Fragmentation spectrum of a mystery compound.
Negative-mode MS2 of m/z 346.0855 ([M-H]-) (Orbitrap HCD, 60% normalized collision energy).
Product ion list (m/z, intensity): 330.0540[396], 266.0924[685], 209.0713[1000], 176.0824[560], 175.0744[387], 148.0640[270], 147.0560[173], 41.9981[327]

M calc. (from [M-H]-): 346.0855 + 1.0073 = 347.0928 Da
Against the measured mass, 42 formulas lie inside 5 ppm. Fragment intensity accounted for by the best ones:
C10H18N7O3PS -0.5 ppm, 100%
C16H17N3O4S -3.5 ppm, 100%
C14H11F2N7O2 -4.2 ppm, 100%
Same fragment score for C16H17N3O4S and C14H11F2N7O2; reported formula C16H17N3O4S (error -3.5 ppm, RDBE 10).
MS2 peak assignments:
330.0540 C15H12N3O4S-, loss of CH4
176.0824 C9H10N3O-, loss of C7H6O3S
175.0744 C9H9N3O-, loss of C7H7O3S
148.0640 C8H8N2O-, loss of C8H8NO3S
147.0560 C8H7N2O-, loss of C8H9NO3S
41.9981 CNO-, loss of C15H16N2O3S; cyanate
So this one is PFI-1, C16H17N3O4S, with SMILES COc1ccccc1S(=O)(=O)Nc1ccc2c(c1)CN(C)C(=O)N2.
What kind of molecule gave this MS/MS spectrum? Organoheterocyclic compounds > Diazanaphthalenes > Benzodiazines
